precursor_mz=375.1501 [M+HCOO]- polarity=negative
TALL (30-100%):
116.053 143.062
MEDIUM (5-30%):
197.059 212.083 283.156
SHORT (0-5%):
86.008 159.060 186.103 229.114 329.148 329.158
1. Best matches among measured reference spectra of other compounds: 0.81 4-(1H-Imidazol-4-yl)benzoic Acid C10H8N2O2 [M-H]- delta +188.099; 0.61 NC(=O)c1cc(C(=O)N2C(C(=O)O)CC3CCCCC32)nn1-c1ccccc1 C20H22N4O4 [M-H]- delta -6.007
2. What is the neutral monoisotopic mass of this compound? 330.1514
3. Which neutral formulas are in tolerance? C17H22N4OS (+1.4 ppm), C19H20F2N2O (-7.5 ppm), C13H28ClFN2O2S (-7.6 ppm), C8H21F2N8O2P (+7.8 ppm), C14H26N4OS2 (-8.8 ppm); 45 CHNOPSFCl formulas within 10 ppm
4. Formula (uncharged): C17H22N4OS
5. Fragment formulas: 283.156 C16H19N4O-, 212.083 C12H10N3O-, 143.062 C9H7N2-, 116.053 C5H10NS-
6. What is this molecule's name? 1-{1-[3-(1H-imidazol-1-yl)phenyl]ethyl}-3-(thian-4-yl)urea
7. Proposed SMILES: CC(NC(=O)NC1CCSCC1)c1cccc(-n2ccnc2)c1
8. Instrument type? Bruker timsTOF Pro 2
9. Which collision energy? 40 eV
10. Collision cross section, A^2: 194.3
